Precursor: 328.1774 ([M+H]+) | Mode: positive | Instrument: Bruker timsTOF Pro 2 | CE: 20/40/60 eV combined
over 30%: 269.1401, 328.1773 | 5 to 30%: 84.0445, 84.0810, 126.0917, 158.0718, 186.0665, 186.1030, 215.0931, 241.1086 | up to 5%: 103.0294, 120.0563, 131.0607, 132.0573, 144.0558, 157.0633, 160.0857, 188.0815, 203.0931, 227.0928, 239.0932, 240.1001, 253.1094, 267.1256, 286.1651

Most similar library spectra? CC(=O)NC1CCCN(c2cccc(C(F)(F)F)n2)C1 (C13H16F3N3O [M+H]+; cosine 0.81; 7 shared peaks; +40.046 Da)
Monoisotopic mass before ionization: 327.1695
Candidate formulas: C11H27Cl2N7 (-1.1 ppm), C17H21N5O2 (+1.8 ppm), C17H29NOS2 (+3.3 ppm), C12H21F4N5O (+5.8 ppm), C16H25NO6 (+5.9 ppm); 30 CHNOPSFCl formulas within 10 ppm
From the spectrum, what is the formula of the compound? C17H21N5O2
Give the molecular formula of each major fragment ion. 269.1401 C15H17N4O+; 241.1086 C13H13N4O+; 215.0931 C11H11N4O+; 186.0665 C10H8N3O+; 158.0718 C9H8N3+
Which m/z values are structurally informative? 84.0810 = tetrahydropyridinium (piperidine type)
Structure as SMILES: n1cc(-c2nc(C)cc(=O)[nH]2)ccc1N1CCCC(NC(C)=O)C1
